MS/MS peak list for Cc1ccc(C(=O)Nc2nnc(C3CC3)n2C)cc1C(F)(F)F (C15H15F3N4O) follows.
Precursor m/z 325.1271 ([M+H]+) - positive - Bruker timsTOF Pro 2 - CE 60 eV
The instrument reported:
above 30% of base peak: 109.0452 / 159.0423
5-30%: 119.0296 / 139.0357 / 187.0381
below 5%: 83.0297 / 99.0233 / 147.0359
CCS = 175.4
